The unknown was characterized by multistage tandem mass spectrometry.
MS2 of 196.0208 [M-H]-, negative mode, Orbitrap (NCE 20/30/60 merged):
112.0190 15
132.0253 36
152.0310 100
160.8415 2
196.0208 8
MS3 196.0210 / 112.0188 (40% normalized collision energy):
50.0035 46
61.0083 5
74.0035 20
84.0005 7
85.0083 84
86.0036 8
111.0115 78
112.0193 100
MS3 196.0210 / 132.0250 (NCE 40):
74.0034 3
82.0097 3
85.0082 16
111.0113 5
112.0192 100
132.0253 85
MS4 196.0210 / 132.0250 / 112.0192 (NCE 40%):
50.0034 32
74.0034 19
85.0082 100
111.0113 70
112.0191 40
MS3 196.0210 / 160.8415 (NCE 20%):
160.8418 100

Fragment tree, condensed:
C9H4F2NO2-, minus CH2F2O2 gives C8H2N-
C9H4F2NO2-, minus CHFO2 gives C8H3FN-, minus FH gives C8H2N-
- Molecular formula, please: C9H5F2NO2
- SMILES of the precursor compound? O=C(O)c1cc2c(F)cc(F)cc2[nH]1
- So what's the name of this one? 4,6-Difluoroindole-2-carboxylic acid
